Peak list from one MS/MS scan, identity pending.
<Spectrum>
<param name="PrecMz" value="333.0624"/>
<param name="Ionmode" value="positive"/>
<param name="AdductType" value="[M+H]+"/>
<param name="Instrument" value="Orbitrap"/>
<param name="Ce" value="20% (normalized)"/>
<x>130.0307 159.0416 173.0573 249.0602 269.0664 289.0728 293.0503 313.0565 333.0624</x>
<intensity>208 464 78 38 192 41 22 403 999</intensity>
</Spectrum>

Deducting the [M+H]+ adduct from the precursor gives 333.0624 - 1.0073 = 332.0551 Da.
Taking C12H11F3N4O2S from the 47 candidates at 5 ppm (-1.1 ppm error, RDBE 8).
My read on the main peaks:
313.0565 C12H11F2N4O2S+, loss of hydrogen fluoride (FH)
289.0728 C11H12F3N4S+, loss of carbon dioxide (CO2)
269.0664 C11H11F2N4S+, loss of CHFO2
249.0602 C11H10FN4S+, loss of CH2F2O2
159.0416 C8H6F3+, loss of C4H6N4O2S
Annotated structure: methyl 5-{[3-(trifluoromethyl)benzyl]sulfanyl}-4H-1,2,4-triazol-3-ylcarbamate (C12H11F3N4O2S), COC(=O)Nc1nc(SCc2cccc(C(F)(F)F)c2)n[nH]1
